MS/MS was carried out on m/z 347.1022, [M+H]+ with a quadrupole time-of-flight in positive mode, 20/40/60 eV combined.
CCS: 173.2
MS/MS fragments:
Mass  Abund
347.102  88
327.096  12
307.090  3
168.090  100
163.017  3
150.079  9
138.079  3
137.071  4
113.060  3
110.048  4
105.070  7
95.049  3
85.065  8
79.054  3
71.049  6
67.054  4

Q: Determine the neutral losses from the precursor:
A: FH (hydrogen fluoride) to 327.096
Q: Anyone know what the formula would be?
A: C15H14F4N2O3
Q: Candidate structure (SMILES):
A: Fc1ccc(OCc2nnc(C3CCCOC3)o2)cc1C(F)(F)F
Q: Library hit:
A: 2-{[4-fluoro-3-(trifluoromethyl)phenoxy]methyl}-5-(oxan-3-yl)-1,3,4-oxadiazole
